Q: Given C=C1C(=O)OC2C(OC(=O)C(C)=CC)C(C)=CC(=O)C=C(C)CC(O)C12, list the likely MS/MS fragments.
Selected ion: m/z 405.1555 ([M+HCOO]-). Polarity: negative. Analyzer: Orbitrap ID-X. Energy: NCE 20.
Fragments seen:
m/e: 44.9978; 99.0449; 108.0213; 113.0243; 135.0813; 179.0710; 181.0870; 187.1127; 197.0967; 200.0842; 215.1073; 233.1175; 241.0864; 259.0964; 277.1080; 297.1493; 315.1591; 359.1488
Intensity: 100; 85; 3; 5; 7; 8; 3; 3; 12; 3; 28; 5; 3; 12; 3; 3; 3; 6
annotation: CHO2-; C5H7O2-; -; -; -; -; -; C13H15O-; C14H13O-; C13H12O2-; C14H15O2-; C14H17O3-; C15H13O3-; C15H15O4-; C15H17O5-; C19H21O3-; C19H23O4-; C20H23O6-
